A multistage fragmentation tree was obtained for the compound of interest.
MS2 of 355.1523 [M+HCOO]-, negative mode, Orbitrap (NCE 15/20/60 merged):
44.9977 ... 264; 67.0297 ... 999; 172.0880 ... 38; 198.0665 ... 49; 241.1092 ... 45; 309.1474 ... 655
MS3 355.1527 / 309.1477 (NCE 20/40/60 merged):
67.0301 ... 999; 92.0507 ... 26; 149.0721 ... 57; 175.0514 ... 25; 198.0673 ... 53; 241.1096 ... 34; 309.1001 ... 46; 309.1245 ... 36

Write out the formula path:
C17H19N6O3-, minus CH2O2 gives C16H17N6O-
Formula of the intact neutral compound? C16H18N6O
Structural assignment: n1c(NC(=O)Nc2ccc(Cn3ccnc3)cc2)cc(C)n1C
